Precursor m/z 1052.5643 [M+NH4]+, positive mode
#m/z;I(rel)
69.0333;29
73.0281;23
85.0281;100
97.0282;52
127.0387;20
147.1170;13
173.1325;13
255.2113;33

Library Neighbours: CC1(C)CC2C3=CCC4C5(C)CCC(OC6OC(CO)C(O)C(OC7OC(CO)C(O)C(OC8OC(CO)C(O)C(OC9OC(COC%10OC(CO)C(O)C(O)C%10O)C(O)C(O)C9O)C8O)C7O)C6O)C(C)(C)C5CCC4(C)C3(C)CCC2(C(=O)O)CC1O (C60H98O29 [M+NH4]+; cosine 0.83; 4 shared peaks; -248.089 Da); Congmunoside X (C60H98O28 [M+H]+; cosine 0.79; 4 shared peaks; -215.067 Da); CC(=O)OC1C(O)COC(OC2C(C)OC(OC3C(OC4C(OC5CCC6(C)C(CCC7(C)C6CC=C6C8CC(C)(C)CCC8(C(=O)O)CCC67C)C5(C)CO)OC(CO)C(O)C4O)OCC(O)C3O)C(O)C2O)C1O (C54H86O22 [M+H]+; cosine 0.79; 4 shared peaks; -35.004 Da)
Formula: C50H82O22
Fragments: 255.2113 C19H27+, 97.0282 C5H5O2+, 85.0281 C4H5O2+, 73.0281 C3H5O2+, 69.0333 C4H5O+
Class: Steroids and steroid derivatives / Steroidal glycosides
Np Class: Terpenoids / Steroids / Spirostane steroids
Smiles: CC1CCC2(OC1)OC1CC3C4CCC5CC(OC6OC(CO)C(OC7OC(COC8OCC(O)C(O)C8O)C(OC8OC(CO)C(O)C(O)C8O)C(O)C7O)C(O)C6O)CCC5(C)C4CCC3(C)C1C2C
Reported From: Asparagus filicinus
Instrument: Orbitrap ID-X
Collision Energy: NCE 60%
